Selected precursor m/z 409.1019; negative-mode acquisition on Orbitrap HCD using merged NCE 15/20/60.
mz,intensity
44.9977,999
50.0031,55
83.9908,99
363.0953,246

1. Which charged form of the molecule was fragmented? [M+HCOO]-
2. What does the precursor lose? CH2O2 (formic acid from the adduct) to 363.0953
3. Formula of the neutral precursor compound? C16H20N4O2S2
4. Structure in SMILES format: O=C(NCc1nccs1)C1CCC(C(=O)NCc2nccs2)CC1
